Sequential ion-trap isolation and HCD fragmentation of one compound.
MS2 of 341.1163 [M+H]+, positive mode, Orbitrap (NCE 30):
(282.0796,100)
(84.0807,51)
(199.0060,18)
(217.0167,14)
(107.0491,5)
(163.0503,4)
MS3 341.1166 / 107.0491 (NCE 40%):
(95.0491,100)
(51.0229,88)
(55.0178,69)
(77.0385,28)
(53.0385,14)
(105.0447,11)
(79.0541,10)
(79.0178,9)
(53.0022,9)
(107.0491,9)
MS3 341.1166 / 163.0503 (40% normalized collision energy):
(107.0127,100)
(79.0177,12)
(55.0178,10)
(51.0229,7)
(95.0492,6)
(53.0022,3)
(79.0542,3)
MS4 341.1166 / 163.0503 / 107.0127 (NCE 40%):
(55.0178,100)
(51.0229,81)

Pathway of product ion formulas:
C15H21N2O5S+, minus C8H14N2O4S gives C7H7O+
From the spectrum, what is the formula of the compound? C15H20N2O5S. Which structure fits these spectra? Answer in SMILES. CNC(=O)C1CCCCN1S(=O)(=O)c1cccc2c1OCCO2.
